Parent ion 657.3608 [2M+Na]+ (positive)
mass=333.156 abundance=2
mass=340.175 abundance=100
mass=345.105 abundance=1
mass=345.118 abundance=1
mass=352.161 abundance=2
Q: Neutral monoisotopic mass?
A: 317.1852
Q: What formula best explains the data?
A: C16H23N5O2
Q: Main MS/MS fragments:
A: 340.175 C16H23N5NaO2+
Q: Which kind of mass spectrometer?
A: Bruker timsTOF Pro 2
Q: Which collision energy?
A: 40 eV
Q: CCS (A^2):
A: 247.4
